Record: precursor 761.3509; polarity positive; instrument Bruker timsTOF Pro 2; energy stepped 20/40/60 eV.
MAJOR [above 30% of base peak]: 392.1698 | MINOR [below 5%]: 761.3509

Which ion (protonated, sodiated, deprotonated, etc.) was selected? [2M+Na]+. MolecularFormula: C19H23N5O3.
